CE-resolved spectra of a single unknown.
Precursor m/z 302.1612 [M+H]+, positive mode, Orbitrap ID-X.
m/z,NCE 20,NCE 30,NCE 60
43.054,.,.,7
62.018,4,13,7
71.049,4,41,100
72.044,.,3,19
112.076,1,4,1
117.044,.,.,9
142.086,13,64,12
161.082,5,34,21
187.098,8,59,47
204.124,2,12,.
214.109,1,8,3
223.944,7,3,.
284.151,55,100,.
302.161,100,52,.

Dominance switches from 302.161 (C15H20N5O2+) to 71.049 (C4H7O+) across the collision energy range.
fragments: 284.151 C15H18N5O+, 204.124 C10H14N5+, 187.098 C10H11N4+, 161.082 C8H9N4+, 142.086 C7H12NO2+, 72.044 C3H6NO+, 71.049 C4H7O+
formula: C15H19N5O2
smiles: O=C(NCCNc1cc(-n2cccc2)ncn1)C1CCCO1
